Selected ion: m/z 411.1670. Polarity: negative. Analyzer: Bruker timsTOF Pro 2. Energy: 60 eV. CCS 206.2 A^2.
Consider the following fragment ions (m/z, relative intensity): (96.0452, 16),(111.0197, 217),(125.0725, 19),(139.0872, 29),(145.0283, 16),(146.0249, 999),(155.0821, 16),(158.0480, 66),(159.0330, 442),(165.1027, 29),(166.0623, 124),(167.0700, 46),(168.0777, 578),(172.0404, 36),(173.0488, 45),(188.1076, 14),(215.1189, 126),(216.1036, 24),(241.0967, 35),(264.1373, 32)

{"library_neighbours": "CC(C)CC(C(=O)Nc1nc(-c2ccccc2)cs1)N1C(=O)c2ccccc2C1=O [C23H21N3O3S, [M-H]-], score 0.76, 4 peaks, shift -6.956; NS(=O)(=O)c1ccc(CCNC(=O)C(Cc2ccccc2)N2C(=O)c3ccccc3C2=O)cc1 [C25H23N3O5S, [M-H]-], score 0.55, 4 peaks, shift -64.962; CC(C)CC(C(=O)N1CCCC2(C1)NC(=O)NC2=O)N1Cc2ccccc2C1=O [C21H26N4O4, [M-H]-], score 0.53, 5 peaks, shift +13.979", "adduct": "[M-H]-", "candidate_formulas": "C21H24N4O5 (-1.0 ppm), C12H23F3N10OS (+3.3 ppm), C19H29N2O6P (-5.0 ppm), C15H26F2N4O7 (-6.5 ppm); 135 CHNOPSFCl formulas within 10 ppm", "formula": "C21H24N4O5", "name": "8-[2-(1,3-dioxo-2,3-dihydro-1H-isoindol-2-yl)-4-methylpentanoyl]-1,3,8-triazaspiro[4.5]decane-2,4-dione", "smiles": "CC(C)CC(C(=O)N1CCC2(CC1)NC(=O)NC2=O)N1C(=O)c2ccccc2C1=O"}
